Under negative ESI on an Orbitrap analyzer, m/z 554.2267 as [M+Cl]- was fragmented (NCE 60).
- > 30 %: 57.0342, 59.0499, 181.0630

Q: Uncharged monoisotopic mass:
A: 519.2570
Q: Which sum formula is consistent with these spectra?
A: C25H32F3N7O2
Q: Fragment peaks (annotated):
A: 57.0342 C3H5O-
Q: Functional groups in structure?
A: amide; tertiary amine; benzene ring; piperidine; piperazine; trifluoromethyl
Q: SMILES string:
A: CC(=O)N1CCN(CCOc2ccc(C3CCN(C4=Nn5c(nnc5C(F)(F)F)CC4)CC3)cc2)CC1
